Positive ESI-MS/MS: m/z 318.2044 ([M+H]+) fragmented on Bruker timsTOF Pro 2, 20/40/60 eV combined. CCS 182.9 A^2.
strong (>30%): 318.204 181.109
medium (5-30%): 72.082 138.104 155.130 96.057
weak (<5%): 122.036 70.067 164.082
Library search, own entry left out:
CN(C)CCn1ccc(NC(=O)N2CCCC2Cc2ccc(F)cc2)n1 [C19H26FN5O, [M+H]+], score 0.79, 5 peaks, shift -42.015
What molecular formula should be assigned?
C15H23N7O
Ion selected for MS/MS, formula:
C15H24N7O+
Proposed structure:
CC1CC1c1cc(NC(=O)Nc2ccn(CCN(C)C)n2)[nH]n1
